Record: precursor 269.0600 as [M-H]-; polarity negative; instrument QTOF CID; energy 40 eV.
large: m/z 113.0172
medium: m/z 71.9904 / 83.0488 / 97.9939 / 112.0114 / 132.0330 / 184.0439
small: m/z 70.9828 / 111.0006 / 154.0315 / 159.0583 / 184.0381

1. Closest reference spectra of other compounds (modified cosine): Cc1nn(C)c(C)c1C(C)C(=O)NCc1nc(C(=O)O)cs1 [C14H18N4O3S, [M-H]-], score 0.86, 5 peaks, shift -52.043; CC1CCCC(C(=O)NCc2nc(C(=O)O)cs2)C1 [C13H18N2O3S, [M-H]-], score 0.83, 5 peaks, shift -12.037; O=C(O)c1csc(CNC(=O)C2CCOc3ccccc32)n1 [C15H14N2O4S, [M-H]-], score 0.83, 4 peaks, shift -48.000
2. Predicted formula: C11H14N2O4S
3. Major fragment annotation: 113.0172 C4H5N2S-, 112.0114 C4H4N2S-, 111.0006 C4H3N2S-, 83.0488 C5H7O-
4. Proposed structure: O=C(O)c1csc(CNC(=O)C2CCCCO2)n1
